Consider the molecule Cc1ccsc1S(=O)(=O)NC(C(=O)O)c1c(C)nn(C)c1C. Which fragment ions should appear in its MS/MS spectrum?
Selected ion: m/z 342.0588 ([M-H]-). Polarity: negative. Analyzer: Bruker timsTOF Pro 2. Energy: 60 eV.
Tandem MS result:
175.985;5
97.012;100
96.004;9
77.965;10
70.996;16
CCS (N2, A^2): 172.5
